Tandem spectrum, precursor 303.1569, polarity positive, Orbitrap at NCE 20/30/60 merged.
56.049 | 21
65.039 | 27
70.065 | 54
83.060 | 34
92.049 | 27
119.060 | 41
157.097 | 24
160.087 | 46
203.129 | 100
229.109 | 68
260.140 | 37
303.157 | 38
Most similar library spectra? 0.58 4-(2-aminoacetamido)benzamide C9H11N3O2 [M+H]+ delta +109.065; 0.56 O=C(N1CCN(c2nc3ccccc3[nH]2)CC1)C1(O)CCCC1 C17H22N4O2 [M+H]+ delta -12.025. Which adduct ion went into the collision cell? [M+H]+. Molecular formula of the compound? C14H18N6O2. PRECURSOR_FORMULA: C14H19N6O2+. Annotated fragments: 157.097 C7H13N2O2+; 83.060 C4H7N2+; 70.065 C4H8N+; 56.049 C3H6N+. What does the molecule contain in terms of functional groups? carbamate; benzene ring; piperazine. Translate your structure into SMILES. CCOC(=O)N1CCN(c2nnnn2-c2ccccc2)CC1. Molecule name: ethyl 4-(1-phenyl-1H-tetraazol-5-yl)-1-piperazinecarboxylate.
